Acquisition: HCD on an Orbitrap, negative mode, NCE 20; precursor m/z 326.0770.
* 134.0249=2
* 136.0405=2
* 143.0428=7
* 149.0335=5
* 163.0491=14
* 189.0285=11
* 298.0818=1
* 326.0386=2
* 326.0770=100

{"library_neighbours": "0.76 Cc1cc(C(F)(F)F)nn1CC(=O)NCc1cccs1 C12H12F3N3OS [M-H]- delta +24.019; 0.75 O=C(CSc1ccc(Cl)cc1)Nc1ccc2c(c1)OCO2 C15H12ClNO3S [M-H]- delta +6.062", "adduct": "[M-H]-", "candidate_formulas": "C9H15F6N3OS (+0.8 ppm), C11H19ClF5NS (-1.3 ppm), C14H15F2N3O2S (-3.1 ppm), C8H14F5N3O5 (-3.3 ppm), C14H12F3N3O3 (+3.7 ppm); 33 CHNOPSFCl formulas within 5 ppm", "formula": "C14H12F3N3O3", "fragments": "189.0285 C7H4F3N2O-; 163.0491 C6H6F3N2-; 143.0428 C6H5F2N2-", "smiles": "Cc1cc(C(F)(F)F)nn1CC(=O)Nc1ccc2c(c1)OCO2"}
